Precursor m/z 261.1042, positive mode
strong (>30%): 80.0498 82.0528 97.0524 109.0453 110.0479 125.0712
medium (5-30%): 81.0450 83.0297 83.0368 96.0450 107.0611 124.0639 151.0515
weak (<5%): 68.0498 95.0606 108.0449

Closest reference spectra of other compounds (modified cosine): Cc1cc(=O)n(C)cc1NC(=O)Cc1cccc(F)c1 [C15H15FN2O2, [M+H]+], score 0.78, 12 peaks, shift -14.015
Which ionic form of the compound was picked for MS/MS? [M+H]+
Elemental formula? C14H13FN2O2
What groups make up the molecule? amide, benzene ring, pyridine, aryl fluoride
Candidate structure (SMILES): Cn1cc(NC(=O)Cc2ccccc2F)ccc1=O
MS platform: Bruker timsTOF Pro 2
Which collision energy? 60 eV
CCS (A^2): 160.9
